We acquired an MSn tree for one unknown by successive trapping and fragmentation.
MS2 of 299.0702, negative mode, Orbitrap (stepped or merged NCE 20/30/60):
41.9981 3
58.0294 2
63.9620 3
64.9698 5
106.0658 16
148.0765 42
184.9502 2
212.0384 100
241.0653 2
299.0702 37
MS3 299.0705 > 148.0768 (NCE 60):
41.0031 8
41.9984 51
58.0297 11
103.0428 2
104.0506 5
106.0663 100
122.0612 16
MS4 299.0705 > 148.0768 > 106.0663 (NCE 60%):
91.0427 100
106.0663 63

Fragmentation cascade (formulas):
C12H15N2O5S- -(C3H5NO4S)-> C9H10NO- -(C2H2O)-> C7H8N-
1. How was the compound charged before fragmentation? [M-H]-
2. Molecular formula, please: C12H16N2O5S
3. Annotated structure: CC(=O)Nc1ccc(C)c(S(=O)(=O)N(C)CC(=O)O)c1
